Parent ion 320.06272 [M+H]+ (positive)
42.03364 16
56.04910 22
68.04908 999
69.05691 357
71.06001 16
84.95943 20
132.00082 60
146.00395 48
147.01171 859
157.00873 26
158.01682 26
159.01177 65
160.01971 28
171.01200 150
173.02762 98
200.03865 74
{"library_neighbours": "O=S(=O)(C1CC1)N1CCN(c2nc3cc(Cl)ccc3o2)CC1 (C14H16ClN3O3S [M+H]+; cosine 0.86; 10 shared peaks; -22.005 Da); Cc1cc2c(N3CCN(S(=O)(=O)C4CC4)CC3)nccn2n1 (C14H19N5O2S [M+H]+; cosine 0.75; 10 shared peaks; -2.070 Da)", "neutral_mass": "319.0558", "formula": "C12H15ClFN3O2S", "rdbe": "6", "smiles": "O=S(=O)(C1CC1)N1CCN(c2ncc(Cl)cc2F)CC1", "instrument": "Orbitrap ID-X", "collision_energy": "NCE 60%"}
